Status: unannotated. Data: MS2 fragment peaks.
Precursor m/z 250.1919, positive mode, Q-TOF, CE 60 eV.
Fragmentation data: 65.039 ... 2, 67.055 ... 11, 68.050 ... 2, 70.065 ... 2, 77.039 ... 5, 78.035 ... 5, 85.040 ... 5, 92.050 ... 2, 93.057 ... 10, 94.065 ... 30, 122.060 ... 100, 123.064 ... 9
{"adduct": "[M+H]+", "formula": "C14H23N3O", "smiles": "C1(N(CCC)C(=O)c2ccc(C)n2C)CCNC1"}
